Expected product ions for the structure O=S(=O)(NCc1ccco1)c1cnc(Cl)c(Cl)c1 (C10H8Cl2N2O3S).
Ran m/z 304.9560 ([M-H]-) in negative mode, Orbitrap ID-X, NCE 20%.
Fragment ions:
64.970[96];145.957[62];157.992[24];209.919[227];240.994[41];304.956[999]
